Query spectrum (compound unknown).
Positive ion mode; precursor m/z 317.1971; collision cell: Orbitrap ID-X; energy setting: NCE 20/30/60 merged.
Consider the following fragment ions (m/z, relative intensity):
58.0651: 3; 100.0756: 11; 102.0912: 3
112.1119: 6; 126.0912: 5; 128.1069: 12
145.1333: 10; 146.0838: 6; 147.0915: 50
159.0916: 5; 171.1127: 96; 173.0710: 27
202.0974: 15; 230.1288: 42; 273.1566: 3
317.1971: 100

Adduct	[M+H]+
Neutral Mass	316.1899
Precursor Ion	C17H25N4O2+
Fragments	230.1288 C13H16N3O+; 202.0974 C11H12N3O+; 173.0710 C10H9N2O+; 171.1127 C8H15N2O2+; 147.0915 C9H11N2+; 145.1333 C7H17N2O+; 128.1069 C7H14NO+; 100.0756 C5H10NO+
Neutral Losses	C4H9NO (morpholine) to 230.1288
Diagnostic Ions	100.0756 = methylene-morpholinium
Formula	C17H24N4O2
Rdbe	8
Groups	tertiary amine, urea, benzene ring, indole, morpholine
Smiles	Cn1cc(NC(=O)NCCCN2CCOCC2)c2ccccc21
